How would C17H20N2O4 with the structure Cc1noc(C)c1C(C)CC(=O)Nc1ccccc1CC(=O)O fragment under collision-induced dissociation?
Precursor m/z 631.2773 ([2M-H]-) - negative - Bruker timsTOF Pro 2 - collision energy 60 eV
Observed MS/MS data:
Peak: 271.1441, Intensity: 100; Peak: 106.0663, Intensity: 39; Peak: 123.0443, Intensity: 14; Peak: 138.0920, Intensity: 11; Peak: 164.0712, Intensity: 9; Peak: 120.0814, Intensity: 6; Peak: 81.0368, Intensity: 4; Peak: 97.0652, Intensity: 3
